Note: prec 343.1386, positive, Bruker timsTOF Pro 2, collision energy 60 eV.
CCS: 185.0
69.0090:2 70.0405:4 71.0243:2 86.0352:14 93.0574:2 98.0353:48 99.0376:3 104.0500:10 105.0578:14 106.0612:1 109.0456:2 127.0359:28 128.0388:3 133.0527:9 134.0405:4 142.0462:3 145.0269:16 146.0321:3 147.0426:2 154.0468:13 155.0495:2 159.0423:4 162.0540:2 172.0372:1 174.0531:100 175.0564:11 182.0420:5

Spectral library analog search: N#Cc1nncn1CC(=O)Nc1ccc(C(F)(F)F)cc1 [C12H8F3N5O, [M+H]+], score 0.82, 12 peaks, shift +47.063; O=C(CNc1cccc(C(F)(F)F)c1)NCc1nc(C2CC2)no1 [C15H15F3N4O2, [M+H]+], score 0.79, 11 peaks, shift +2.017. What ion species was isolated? [M+H]+. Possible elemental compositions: C15H17F3N4O2 (+2.8 ppm), C13H14N10O2 (+3.5 ppm), C12H26N2O5S2 (+8.8 ppm); 67 CHNOPSFCl formulas within 10 ppm. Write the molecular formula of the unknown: C15H17F3N4O2. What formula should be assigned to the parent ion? C15H18F3N4O2+. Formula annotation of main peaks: 174.0531 C8H7F3N+, 127.0359 C7H5F2+, 98.0353 C3H4N3O+. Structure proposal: CC(C)(C)n1ncn(CC(=O)Nc2ccc(C(F)(F)F)cc2)c1=O.
